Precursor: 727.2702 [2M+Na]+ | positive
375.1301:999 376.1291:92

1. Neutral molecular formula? C18H19F3N2O2
2. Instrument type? Bruker timsTOF Pro 2
3. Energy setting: 40 eV
4. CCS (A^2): 247.5
